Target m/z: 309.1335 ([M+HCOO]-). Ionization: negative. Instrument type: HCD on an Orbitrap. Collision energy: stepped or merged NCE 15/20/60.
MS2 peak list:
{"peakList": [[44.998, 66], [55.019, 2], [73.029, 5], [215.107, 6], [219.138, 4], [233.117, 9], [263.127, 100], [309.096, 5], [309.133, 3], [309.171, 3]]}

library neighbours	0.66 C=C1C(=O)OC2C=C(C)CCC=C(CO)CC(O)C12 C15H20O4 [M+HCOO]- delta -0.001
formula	C15H20O4
fragments	263.127 C15H19O4-; 233.117 C14H17O3-; 219.138 C14H19O2-; 215.107 C14H15O2-; 73.029 C3H5O2-; 44.998 CHO2-
rdbe	6
